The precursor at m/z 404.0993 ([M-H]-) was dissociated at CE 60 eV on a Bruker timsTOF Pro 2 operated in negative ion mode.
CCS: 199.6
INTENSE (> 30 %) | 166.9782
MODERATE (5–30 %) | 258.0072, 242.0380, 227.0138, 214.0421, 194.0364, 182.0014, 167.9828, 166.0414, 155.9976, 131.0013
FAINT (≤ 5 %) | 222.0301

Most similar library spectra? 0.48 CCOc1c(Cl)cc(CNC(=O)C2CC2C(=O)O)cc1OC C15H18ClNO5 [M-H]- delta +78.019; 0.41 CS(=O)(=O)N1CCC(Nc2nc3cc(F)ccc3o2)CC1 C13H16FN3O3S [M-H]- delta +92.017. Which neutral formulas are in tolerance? C17H19ClF3N3O3 (-0.3 ppm), C13H20N5O8P (+4.0 ppm), C17H22ClF2N3O2S (-5.8 ppm); 173 CHNOPSFCl formulas within 10 ppm. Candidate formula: C17H19ClF3N3O3. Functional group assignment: amide, methoxy, benzene ring, pyrazole, trifluoromethyl, aryl chloride. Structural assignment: Cn1cc(C(NC(=O)c2cc(Cl)c(OC(C)C)c(OC)c2)C(F)(F)F)cn1.
